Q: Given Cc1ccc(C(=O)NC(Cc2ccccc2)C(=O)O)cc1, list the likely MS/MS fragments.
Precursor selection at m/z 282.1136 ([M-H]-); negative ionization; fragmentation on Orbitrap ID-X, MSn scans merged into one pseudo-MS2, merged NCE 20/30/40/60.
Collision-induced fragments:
41.9982 = 80%,
91.0546 = 88%,
103.0549 = 11%,
116.0498 = 3%,
134.0603 = 58%,
146.0603 = 14%,
147.0441 = 25%,
238.1223 = 84%,
282.1116 = 100%
